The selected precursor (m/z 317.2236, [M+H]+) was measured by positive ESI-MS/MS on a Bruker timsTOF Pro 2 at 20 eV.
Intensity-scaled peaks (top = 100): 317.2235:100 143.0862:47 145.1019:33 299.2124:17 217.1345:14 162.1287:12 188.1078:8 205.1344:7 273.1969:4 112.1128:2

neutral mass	316.2151
precursor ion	C19H29N2O2+
fragments	299.2124 C19H27N2O+, 145.1019 C11H13+, 143.0862 C11H11+
neutral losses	H2O (water) to 299.2124
formula	C19H28N2O2
rdbe	7
groups	urea, benzene ring
smiles	Cc1ccc(CC2CN(C(=O)NCC3CC(C)OC3C)C2)cc1
